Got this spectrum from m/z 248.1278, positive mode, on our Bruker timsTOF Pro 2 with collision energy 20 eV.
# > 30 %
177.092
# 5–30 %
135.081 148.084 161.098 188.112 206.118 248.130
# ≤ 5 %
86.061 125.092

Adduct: [M+H-CH3OH]+
Neutral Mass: 279.1471
Precursor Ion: C14H18NO3+
Fragments: 206.118 C12H16NO2+; 177.092 C11H13O2+; 161.098 C11H13O+; 135.081 C9H11O+; 86.061 C4H8NO+
Formula: C15H21NO4
Rdbe: 6
Groups: ester, amide, methoxy, benzene ring
Smiles: COC(=O)CCNC(=O)CCOc1cc(C)ccc1C
